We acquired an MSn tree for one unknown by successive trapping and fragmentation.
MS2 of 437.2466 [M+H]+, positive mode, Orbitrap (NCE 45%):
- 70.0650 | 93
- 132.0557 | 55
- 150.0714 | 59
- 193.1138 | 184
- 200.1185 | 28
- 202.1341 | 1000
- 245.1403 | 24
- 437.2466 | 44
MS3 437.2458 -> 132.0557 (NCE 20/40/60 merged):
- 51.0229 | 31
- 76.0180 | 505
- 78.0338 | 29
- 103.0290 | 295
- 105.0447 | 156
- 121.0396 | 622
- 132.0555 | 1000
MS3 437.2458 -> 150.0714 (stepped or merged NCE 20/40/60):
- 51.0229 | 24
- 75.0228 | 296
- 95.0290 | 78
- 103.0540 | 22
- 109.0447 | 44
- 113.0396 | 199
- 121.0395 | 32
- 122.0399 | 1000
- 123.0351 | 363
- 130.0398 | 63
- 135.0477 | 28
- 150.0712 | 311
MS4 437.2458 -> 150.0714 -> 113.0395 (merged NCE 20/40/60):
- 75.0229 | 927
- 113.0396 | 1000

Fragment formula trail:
C24H30FN6O+ -(C17H24FN3O)-> C7H6N3+
C24H30FN6O+ -(C15H21N5O)-> C9H9FN+ -(FH4N)-> C9H5+
{"formula": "C24H29FN6O", "smiles": "CC1CCN(c2ccc(-c3noc(CN4CCN(c5ccccc5F)CC4)n3)cn2)CC1"}
